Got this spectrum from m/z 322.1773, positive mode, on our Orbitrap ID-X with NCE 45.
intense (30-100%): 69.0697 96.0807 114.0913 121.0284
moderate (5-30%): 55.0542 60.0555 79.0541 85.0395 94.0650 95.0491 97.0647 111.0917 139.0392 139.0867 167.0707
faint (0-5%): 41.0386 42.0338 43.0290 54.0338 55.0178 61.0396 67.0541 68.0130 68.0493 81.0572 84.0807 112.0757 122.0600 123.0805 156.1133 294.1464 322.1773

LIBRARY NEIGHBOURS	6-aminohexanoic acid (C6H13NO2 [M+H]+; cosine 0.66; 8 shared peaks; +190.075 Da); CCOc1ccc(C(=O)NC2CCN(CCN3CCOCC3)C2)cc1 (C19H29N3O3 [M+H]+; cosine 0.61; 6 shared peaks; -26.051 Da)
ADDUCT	[M+H]+
FORMULA	C16H23N3O4
PRECURSOR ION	C16H24N3O4+
GROUPS	ester, guanidine, benzene ring
NAME	gabexate
SMILES	CCOC(=O)c1ccc(OC(=O)CCCCCN=C(N)N)cc1
